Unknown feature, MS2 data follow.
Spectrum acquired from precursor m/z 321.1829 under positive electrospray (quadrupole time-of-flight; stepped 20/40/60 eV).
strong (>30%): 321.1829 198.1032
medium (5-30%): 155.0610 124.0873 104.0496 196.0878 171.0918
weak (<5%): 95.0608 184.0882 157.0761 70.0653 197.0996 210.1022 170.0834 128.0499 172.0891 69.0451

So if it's [M+H]+, the molecule itself is 321.1829 - 1.0073 = 320.1756 Da.
We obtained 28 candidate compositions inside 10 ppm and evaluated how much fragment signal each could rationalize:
C15H21FN6O -1.4 ppm, 90%
C18H20N6 +2.1 ppm, 95%
C15H24N6S -8.4 ppm, 91%
best_formula=C18H20N6 ppm_error=+2.1 rdbe=12
Peak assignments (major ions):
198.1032 C12H12N3+, loss of C6H9N3
196.0878 C12H10N3+, loss of C6H11N3
184.0882 C11H10N3+, loss of C7H11N3
157.0761 C10H9N2+, loss of C8H12N4
155.0610 C10H7N2+, loss of C8H14N4
124.0873 C6H10N3+, loss of C12H11N3
95.0608 C5H7N2+, loss of C13H14N4
Bond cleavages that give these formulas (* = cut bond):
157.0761 *c1ccnc(-c2ccccc2)n1
155.0610 *c1ccnc(-c2ccccc2)n1
What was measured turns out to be c1cc(N2CCn3c(nnc3C(C)C)C2)nc(-c2ccccc2)n1, i.e. C18H20N6.
